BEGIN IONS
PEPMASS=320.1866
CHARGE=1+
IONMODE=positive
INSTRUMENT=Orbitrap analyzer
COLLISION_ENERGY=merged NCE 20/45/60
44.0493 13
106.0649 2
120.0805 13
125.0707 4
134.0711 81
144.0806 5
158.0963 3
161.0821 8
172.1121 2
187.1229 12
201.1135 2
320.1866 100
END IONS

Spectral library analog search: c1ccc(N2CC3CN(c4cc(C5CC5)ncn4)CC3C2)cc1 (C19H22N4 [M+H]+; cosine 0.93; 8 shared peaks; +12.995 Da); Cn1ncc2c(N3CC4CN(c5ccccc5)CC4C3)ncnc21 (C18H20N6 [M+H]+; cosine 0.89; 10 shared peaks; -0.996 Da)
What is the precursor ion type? [M+H]+
Formula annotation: C19H21N5
Annotate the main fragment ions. 187.1229 C12H15N2+, 161.0821 C8H9N4+, 134.0711 C7H8N3+, 44.0493 C2H6N+
Identify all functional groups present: benzene ring; pyridine; piperazine; pyrimidine
Structure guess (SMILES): Cc1cc(N2CCN(c3nccc4ccccc34)CC2)nc(C)n1
